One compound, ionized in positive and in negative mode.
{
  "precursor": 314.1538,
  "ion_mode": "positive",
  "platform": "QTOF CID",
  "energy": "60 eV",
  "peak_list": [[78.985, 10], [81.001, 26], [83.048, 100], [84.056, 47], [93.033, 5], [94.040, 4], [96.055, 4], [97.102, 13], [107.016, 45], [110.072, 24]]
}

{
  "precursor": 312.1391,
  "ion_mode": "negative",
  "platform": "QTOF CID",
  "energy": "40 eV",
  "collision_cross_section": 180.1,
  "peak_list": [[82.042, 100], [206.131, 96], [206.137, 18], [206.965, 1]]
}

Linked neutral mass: 313.1465 from 314.1538 as [M+H]+, 313.1464 from 312.1391 as [M-H]-
Q: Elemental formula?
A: C14H23N3O3S
Q: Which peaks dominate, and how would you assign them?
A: from the [M+H]+ precursor, 110.072 C5H8N3+; 107.016 C3H7O2S+; 84.056 C3H6N3+; 83.048 C5H7O+; 81.001 CH5O2S+
Q: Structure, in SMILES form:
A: CS(=O)(=O)CCn1ccc(NC(=O)C2CCCCCC2)n1
